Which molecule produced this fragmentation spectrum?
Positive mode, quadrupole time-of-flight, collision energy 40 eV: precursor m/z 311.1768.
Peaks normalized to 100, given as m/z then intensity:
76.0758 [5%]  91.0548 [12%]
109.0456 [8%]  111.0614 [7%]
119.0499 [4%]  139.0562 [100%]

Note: [M+H]+ assumed; M = 311.1768 - 1.0073 = 310.1695 Da.
Mass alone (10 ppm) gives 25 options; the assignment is C16H23FN2O3, error +0.8 ppm, RDBE 6.
Main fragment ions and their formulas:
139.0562 C8H8FO+, loss of C8H16N2O2
111.0614 C7H8F+, loss of C9H16N2O3
109.0456 C7H6F+, loss of C9H18N2O3; fluorobenzyl
91.0548 C7H7+, loss of C9H17FN2O3; benzyl/tropylium
76.0758 C3H10NO+, loss of C13H14FNO2
The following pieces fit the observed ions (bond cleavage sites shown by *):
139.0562 *Oc1ccc(C(*)C)cc1F
76.0758 *NC(C)CO
Structure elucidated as CC(CO)NC(=O)NC(C)c1ccc(OCC2CC2)c(F)c1; its formula is C16H23FN2O3.
